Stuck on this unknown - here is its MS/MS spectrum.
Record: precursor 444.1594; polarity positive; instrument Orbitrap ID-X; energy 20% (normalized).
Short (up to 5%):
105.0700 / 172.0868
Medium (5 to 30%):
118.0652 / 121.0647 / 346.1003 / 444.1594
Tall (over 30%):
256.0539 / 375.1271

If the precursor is [M+H]+, then M = 444.1594 - 1.0073 = 443.1521 Da.
Elemental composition C23H21N7OS (-1.6 ppm, RDBE 17), picked from 105 formulas within 5 ppm.
Reading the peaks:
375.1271 C21H19N4OS+, loss of C2H3N3
346.1003 C20H16N3OS+, loss of C3H6N4
256.0539 C13H10N3OS+, loss of C10H12N4
172.0868 C10H10N3+, loss of C13H12N4OS
118.0652 C8H8N+, loss of C15H14N6OS
Observed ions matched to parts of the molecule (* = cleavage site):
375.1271 *Cc1ccccc1CNC(=O)c1cc(-c2cccs2)nc2c1c(C)nn2C
256.0539 *C(=O)c1cc(-c2cccs2)nc2c1c(C)nn2C
172.0868 *Cc1ccccc1Cn1cncn1
118.0652 *Cc1ccccc1CN*
So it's Cc1nn(C)c2nc(-c3cccs3)cc(C(=O)NCc3ccccc3Cn3cncn3)c12, which fits C23H21N7OS.
